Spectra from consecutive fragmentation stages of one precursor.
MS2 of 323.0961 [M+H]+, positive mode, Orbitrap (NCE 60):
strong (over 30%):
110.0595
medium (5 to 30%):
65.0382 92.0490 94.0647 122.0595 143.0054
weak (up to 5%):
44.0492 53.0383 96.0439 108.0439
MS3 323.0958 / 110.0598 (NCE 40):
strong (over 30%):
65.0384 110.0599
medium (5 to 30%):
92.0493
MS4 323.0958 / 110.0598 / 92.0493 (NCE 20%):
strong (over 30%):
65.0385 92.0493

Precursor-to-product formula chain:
C16H17ClFN2O2+, minus C10H9ClFNO gives C6H8NO+, minus H2O gives C6H6N+
formula	C16H16ClFN2O2
smiles	c1ccc(F)c(CC(=O)N(C)Cc2cccnc2OC)c1Cl
name	2-(2-CHLORO-6-FLUOROPHENYL)-N-[(2-METHOXYPYRIDIN-3-YL)METHYL]-N-METHYLACETAMIDE
